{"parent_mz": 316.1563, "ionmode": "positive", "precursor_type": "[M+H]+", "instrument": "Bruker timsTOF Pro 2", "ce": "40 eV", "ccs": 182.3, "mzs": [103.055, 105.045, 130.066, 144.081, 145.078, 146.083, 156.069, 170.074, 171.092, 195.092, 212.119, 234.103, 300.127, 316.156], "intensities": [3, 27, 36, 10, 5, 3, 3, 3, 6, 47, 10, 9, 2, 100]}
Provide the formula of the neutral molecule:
C19H17N5
Key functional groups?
aniline nitrogen; benzene ring; pyridine; indole; pyrimidine
Connectivity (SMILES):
Cc1cc(Nc2ccc3[nH]c(C)cc3c2)nc(-c2ccccn2)n1
Compound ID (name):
2-methyl-N-[6-methyl-2-(pyridin-2-yl)pyrimidin-4-yl]-1H-indol-5-amine
